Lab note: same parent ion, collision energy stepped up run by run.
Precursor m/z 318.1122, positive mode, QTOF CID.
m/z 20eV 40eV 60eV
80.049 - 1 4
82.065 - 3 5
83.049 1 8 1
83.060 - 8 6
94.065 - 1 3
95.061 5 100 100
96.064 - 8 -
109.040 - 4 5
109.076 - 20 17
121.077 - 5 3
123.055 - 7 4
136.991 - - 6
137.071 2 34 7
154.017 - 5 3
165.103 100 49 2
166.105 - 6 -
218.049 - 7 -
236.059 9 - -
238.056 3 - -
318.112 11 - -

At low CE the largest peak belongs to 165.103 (C9H13N2O+); by high CE, 95.061 (C5H7N2+) is largest.
ADDUCT	[M+H]+
FRAGMENTS	165.103 C9H13N2O+; 137.071 C7H9N2O+; 109.076 C6H9N2+; 95.061 C5H7N2+
FORMULA	C15H16ClN5O
SMILES	Cn1cc(C2OCCCC2Nc2ncc(C#N)cc2Cl)cn1
NAME	5-chloro-6-{[(2R,3S)-2-(1-methyl-1H-pyrazol-4-yl)oxan-3-yl]amino}pyridine-3-carbonitrile
